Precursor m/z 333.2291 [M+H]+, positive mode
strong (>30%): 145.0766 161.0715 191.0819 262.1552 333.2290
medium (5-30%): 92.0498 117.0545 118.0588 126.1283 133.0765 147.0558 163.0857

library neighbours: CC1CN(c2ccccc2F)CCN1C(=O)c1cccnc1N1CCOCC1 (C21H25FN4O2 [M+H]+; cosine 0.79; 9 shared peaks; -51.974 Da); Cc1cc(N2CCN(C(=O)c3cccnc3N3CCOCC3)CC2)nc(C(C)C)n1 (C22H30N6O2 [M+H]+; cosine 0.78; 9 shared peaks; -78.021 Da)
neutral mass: 332.2212
formula: C18H28N4O2
fragments: 262.1552 C14H20N3O2+, 191.0819 C10H11N2O2+, 161.0715 C9H9N2O+, 145.0766 C9H9N2+, 133.0765 C8H9N2+
name: 2-(morpholin-4-yl)-N-[2-(pyrrolidin-1-yl)butyl]pyridine-3-carboxamide
smiles: CCC(CNC(=O)c1cccnc1N1CCOCC1)N1CCCC1
instrument: Bruker timsTOF Pro 2
collision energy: stepped 20/40/60 eV
ccs: 180.9
